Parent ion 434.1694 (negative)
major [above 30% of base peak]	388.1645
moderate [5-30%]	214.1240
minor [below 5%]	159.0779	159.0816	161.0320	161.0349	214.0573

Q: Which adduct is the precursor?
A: [M+HCOO]-
Q: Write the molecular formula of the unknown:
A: C21H22F3N3O
Q: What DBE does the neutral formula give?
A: 11
Q: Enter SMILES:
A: O=C(NC1CCN(c2ccc(C(F)(F)F)cn2)CC1)c1ccc2c(c1)CCC2
Q: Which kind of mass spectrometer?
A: Bruker timsTOF Pro 2
Q: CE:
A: 20/40/60 eV combined
Q: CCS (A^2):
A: 210.6
